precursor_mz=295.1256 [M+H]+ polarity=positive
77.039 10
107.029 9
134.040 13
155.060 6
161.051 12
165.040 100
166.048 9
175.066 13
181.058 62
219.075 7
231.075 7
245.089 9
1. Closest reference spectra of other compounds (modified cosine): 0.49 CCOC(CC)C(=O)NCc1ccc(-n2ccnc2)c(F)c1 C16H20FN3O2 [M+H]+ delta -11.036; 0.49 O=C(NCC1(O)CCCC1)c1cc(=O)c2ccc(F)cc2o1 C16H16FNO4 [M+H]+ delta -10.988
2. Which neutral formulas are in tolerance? C15H16F2N2O2 (+1.2 ppm), C10H14N8O3 (-1.9 ppm), C10H19F5N2S (-2.0 ppm), C9H18N4O7 (+2.6 ppm); 30 CHNOPSFCl formulas within 10 ppm
3. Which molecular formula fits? C15H16F2N2O2
4. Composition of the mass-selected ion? C15H17F2N2O2+
5. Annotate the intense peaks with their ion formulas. 181.058 C9H7F2N2+; 175.066 C10H8FN2+; 166.048 C9H6F2N+; 165.040 C9H5F2N+; 161.051 C9H6FN2+
6. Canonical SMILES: OC1(CNc2ccnc3c(F)ccc(F)c23)CCOCC1
7. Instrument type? Bruker timsTOF Pro 2
8. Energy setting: 60 eV
9. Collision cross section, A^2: 163.0
